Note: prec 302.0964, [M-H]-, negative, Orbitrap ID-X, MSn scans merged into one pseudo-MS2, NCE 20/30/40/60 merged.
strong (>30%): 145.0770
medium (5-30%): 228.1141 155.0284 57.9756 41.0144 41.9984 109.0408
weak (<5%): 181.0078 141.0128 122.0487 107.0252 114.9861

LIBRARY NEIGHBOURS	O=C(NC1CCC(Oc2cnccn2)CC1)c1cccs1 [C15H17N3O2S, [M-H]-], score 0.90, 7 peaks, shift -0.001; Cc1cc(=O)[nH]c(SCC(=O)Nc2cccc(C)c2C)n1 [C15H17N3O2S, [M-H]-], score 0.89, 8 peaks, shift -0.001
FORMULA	C15H17N3O2S
FRAGMENTS	181.0078 C7H5N2O2S-; 155.0284 C6H7N2OS-; 109.0408 C5H5N2O-; 57.9756 CNS-; 41.9984 CNO-
DIAGNOSTIC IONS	41.9984 = cyanate
SMILES	Cc1ccc(C)c(NC(=O)CSc2nc(=O)cc(C)[nH]2)c1
